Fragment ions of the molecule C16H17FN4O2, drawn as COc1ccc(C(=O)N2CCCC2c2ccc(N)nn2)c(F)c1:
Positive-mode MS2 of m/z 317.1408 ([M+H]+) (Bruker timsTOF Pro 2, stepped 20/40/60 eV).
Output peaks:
abundant [30-100%] at m/z 148.088,153.035,317.142.
less abundant [5-30%] at m/z 77.038,95.030,95.061,110.017,133.064,138.067,146.072.
low abundance [0-5%] at m/z 97.045,121.075,131.062,191.095.
